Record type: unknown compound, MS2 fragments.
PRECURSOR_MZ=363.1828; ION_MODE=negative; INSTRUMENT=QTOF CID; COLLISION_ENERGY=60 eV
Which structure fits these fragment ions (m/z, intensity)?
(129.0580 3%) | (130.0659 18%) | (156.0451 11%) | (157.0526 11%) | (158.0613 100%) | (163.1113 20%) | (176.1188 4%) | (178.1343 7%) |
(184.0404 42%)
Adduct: [M-H]-
Fragments: 184.0404 C11H6NO2-; 178.1343 C10H16N3-; 158.0613 C10H8NO-; 156.0451 C10H6NO-; 130.0659 C9H8N-
Formula: C21H24N4O2
Groups: amide; benzene ring; pyridine; pyrazole
Smiles: Cn1nc(C2CCCCC2)cc1NC(=O)Cc1cc2ccccc2[nH]c1=O
